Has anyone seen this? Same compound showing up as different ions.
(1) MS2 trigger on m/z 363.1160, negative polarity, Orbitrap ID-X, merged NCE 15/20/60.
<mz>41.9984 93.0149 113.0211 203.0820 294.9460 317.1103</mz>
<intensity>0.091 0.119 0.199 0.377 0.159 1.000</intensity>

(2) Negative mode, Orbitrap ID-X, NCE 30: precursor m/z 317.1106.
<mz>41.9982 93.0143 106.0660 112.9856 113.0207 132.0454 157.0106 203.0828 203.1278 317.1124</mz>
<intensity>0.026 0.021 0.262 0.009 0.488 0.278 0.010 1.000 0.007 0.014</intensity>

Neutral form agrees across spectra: 318.1178 from 363.1160 as [M+HCOO]-; 318.1179 from 317.1106 as [M-H]-.
Identify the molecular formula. C17H16F2N2O2. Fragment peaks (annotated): from the [M+HCOO]- precursor, 317.1103 C17H15F2N2O2-, 203.0820 C11H11N2O2-, 113.0211 C6H3F2-, 93.0149 C6H2F-, 41.9984 CNO-. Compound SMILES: CCNC(=O)c1ccc(C)c(NC(=O)c2cccc(F)c2F)c1.
